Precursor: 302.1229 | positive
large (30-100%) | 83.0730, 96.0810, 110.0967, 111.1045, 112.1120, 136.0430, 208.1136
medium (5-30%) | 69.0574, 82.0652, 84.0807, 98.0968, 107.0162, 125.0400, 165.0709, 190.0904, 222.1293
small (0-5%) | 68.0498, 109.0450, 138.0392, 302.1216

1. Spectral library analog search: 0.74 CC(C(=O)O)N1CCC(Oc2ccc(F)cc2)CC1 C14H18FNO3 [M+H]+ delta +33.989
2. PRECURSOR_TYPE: [M+H]+
3. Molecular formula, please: C14H20FNO3S
4. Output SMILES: CS(=O)(=O)CCN1CCC(Oc2ccc(F)cc2)CC1
5. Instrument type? Bruker timsTOF Pro 2
6. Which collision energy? 40 eV
7. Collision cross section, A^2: 169.9
